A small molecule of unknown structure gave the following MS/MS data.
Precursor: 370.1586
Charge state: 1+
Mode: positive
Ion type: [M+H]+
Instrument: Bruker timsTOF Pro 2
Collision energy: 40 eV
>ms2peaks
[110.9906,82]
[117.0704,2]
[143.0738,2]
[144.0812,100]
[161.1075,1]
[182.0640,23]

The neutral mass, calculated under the [M+H]+ assumption, is 370.1586 - 1.0073 = 369.1513 Da.
Elemental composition C20H23N3O2S (+0.6 ppm, RDBE 11), picked from 75 formulas within 10 ppm.
Proposed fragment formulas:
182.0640 C9H12NOS+, loss of C11H12N2O
144.0812 C10H10N+, loss of C10H14N2O2S
110.9906 C5H3OS+, loss of C15H21N3O
Proposed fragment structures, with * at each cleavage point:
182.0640 *C(NC(=O)c1cccs1)C(C)C
144.0812 *CCc1c[nH]c2ccccc12
110.9906 *C(=O)c1cccs1
The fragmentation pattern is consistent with CC(C)C(NC(=O)c1cccs1)C(=O)NCCc1c[nH]c2ccccc12, formula C20H23N3O2S.
